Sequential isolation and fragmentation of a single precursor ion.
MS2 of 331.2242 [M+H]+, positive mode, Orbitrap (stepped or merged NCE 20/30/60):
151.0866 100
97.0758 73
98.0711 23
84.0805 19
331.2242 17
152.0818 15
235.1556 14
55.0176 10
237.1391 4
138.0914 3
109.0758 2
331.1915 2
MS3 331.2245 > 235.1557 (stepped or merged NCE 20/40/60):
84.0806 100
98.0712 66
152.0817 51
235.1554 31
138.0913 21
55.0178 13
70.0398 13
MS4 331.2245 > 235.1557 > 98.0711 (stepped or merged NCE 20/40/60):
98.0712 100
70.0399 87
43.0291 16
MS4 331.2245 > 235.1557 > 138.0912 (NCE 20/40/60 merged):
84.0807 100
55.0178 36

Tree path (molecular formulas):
C17H27N6O+ -(C5H8N2)-> C12H19N4O+ -(C8H11NO)-> C4H8N3+
C17H27N6O+ -(C5H8N2)-> C12H19N4O+ -(C4H7N3)-> C8H12NO+
Suggest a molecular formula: C17H26N6O. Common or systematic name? 3-(3,5-DIMETHYL-1H-PYRAZOL-1-YL)-1-[2-(4-ETHYL-4H-1,2,4-TRIAZOL-3-YL)PIPERIDIN-1-YL]PROPAN-1-ONE. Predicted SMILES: CCn1cnnc1C1CCCCN1C(=O)CCn1nc(C)cc1C.
